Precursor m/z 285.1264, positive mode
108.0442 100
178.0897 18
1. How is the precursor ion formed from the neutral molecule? [M+H]+
2. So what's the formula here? C13H20N2O3S
3. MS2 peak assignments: 178.0897 C7H16NO2S+, 108.0442 C6H6NO+
4. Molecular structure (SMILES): Cc1[nH]ccc1C(=O)N1CCCC(S(C)(=O)=O)CC1
5. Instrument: Orbitrap ID-X
6. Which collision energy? NCE 30
